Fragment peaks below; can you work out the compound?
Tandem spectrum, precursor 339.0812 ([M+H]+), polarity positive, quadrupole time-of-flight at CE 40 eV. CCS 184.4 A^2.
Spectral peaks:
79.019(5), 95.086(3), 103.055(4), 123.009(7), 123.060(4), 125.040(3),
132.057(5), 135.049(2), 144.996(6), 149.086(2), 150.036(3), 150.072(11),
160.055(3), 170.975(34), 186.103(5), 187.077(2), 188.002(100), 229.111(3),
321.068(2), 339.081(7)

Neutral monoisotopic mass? 338.0737
What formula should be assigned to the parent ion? C15H16FN2O4S+
Annotate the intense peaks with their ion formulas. 188.002 C6H6NO4S+; 170.975 C6H3O4S+; 150.072 C9H9FN+; 150.036 C8H5FNO+; 144.996 C5H5O3S+; 123.060 C8H8F+
The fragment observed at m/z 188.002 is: C6H6NO4S+
Which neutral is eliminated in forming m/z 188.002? C9H10FN
Molecular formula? C15H15FN2O4S
What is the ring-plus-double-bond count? 9
Functional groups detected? amide, sulfonamide, benzene ring, furan, aryl fluoride
Propose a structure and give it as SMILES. Cc1oc(C(=O)Nc2ccc(C3CC3)c(F)c2)cc1S(N)(=O)=O
